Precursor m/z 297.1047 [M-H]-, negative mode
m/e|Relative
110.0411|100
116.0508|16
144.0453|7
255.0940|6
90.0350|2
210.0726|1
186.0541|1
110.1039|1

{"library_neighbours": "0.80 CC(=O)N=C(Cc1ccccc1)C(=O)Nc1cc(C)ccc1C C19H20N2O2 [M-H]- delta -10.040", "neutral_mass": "298.1118", "formula": "C17H15FN2O2", "neutral_losses": "C2H2O (ketene) to 255.0940", "smiles": "CC(=O)N1c2ccccc2CC1C(=O)Nc1ccc(F)cc1", "instrument": "Bruker timsTOF Pro 2", "collision_energy": "40 eV", "ccs": "169.9"}
